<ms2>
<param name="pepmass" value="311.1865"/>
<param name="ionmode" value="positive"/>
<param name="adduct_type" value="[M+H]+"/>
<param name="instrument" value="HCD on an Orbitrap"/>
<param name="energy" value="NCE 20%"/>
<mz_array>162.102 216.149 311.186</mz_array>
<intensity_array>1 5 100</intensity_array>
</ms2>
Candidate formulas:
C18H22N4O (-0.4 ppm), C17H26O5 (+3.9 ppm), C15H23FN4O2 (-4.1 ppm), C11H19FN10 (+4.5 ppm); 12 CHNOPSFCl formulas within 5 ppm
What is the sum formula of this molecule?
C18H22N4O
Which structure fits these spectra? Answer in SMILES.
Cc1cc(N2CCC(COc3ccccn3)C2)nc(C2CC2)n1
